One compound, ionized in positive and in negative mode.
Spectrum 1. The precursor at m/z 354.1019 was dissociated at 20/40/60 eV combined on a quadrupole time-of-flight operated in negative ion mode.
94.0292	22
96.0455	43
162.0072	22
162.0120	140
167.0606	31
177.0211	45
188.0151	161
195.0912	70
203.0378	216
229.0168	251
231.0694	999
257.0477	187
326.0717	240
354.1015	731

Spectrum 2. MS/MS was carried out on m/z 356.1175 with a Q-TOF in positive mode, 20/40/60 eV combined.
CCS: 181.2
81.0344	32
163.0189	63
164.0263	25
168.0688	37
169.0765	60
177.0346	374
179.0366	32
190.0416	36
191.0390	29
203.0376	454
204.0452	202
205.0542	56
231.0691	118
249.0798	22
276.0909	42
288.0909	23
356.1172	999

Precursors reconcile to 355.1092 from 354.1019 as [M-H]-; 355.1102 from 356.1175 as [M+H]+.
Formula	C19H18ClN3O2
Fragments	from the [M-H]- precursor, 326.0717 C17H13ClN3O2-; 257.0477 C14H10ClN2O-; 231.0694 C13H12ClN2-; 229.0168 C12H6ClN2O-; 203.0378 C11H8ClN2-
Smiles	c1(Cl)ccc2nccc(N3CCCC3C(=O)NCc3ccco3)c2c1
